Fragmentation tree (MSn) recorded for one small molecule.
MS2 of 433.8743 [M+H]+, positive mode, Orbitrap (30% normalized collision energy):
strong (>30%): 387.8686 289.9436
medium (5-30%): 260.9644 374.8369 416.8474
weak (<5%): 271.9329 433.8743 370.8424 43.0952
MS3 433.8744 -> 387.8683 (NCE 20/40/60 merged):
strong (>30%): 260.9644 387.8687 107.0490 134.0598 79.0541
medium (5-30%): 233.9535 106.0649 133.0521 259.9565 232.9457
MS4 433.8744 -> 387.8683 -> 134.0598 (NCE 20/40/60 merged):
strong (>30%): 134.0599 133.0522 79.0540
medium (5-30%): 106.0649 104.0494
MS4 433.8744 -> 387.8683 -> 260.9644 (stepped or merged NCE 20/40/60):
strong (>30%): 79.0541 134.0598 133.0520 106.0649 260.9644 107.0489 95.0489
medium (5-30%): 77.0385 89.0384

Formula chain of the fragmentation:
C9H10I2NO3+ -(CH2O2)-> C8H8I2NO+ -(I2)-> C8H8NO+
C9H10I2NO3+ -(CH2O2)-> C8H8I2NO+ -(I)-> C8H8INO+
formula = C9H9I2NO3
np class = Amino acids and Peptides; Small peptides; Aminoacids
name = 3,5-Diiodo-L-tyrosine
smiles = OC(=O)C(N)Cc1cc(I)c(O)c(I)c1
